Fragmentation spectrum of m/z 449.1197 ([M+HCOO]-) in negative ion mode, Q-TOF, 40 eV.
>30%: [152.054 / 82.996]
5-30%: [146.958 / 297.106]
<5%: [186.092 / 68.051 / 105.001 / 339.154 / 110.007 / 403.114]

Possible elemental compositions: C13H27ClFN4O3PS (+0.2 ppm), C12H17FN8O7 (+2.7 ppm), C20H24N2O3S2 (-3.3 ppm), C16H24N2O8S (-9.5 ppm); 188 CHNOPSFCl formulas within 10 ppm. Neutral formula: C20H24N2O3S2. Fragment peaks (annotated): 152.054 C8H10NS-, 146.958 C4H3O2S2-, 82.996 C4H3S-. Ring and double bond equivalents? 10. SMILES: Cc1ccccc1C1(CNC(=O)NC2CC(C)S(=O)(=O)c3sccc32)CC1.
